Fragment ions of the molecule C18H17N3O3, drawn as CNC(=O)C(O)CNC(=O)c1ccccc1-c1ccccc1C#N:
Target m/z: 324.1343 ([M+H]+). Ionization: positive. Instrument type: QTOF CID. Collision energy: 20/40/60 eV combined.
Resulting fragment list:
151.0546: 0.43 "C12H7+"
177.0575: 0.16 "C13H7N+"
178.0655: 0.52 "C13H8N+"
206.0606: 1.00 "C14H8NO+"
265.0977: 0.13 "C16H13N2O2+"
293.0926: 0.04 "C17H13N2O3+"
306.1242: 0.05 "C18H16N3O2+"
324.1343: 0.03 "C18H18N3O3+"
CCS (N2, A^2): 170.3
